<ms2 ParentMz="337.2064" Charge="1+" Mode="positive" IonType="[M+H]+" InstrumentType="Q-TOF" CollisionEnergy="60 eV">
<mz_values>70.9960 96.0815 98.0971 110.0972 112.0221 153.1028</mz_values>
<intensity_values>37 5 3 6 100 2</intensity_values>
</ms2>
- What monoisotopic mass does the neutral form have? 336.1984
- What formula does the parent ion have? C17H29N4OS+
- Major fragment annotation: 112.0221 C5H6NS+, 110.0972 C7H12N+, 96.0815 C6H10N+
- Annotate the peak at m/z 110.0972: C7H12N+
- The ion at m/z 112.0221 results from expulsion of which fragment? C12H23N3O
- Which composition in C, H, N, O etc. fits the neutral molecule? C17H28N4OS
- Compute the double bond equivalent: 6
- Does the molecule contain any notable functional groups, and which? tertiary amine, urea, piperidine, thiazole, prenyl
- Structure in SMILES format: CC(C)=CCNC(=O)NCC1CCN(Cc2csc(C)n2)CC1
